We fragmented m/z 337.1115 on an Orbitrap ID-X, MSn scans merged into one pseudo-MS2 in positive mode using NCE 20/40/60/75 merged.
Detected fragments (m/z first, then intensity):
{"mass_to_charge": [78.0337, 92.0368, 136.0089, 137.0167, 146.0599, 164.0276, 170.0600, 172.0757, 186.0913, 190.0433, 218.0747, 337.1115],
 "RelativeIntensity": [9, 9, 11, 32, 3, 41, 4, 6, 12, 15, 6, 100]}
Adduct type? [M+H]+. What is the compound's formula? C18H16N4OS. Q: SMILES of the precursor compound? c1ccc2oc(C3CCCN(c4nc5cnccc5s4)C3)nc2c1.
